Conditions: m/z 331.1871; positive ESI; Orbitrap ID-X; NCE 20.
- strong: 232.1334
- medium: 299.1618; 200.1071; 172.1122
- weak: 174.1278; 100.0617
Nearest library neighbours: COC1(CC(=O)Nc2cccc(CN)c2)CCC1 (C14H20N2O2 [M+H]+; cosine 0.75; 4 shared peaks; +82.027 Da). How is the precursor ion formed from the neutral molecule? [M+H]+. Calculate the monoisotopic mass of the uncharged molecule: 330.1804. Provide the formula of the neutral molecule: C16H22N6O2. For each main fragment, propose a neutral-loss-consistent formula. 299.1618 C15H19N6O+; 232.1334 C14H18NO2+; 200.1071 C13H14NO+; 172.1122 C12H14N+. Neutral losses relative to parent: CH4O (methanol) to 299.1618. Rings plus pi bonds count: 9. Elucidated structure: COC(=O)N1CCCC(Nc2nnn(C)n2)c2cc(C)cc(C)c21.
